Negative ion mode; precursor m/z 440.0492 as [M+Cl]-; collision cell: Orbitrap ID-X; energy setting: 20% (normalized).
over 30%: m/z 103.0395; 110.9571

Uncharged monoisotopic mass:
405.0802
Empirical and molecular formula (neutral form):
C20H20ClNO4S
Notes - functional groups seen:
amide; alcohol; benzene ring; furan; thiophene; aryl chloride
What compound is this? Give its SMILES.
c1(OC(C)(C)C(=O)NCC(O)c2ccc(-c3ccsc3)o2)ccc(Cl)cc1
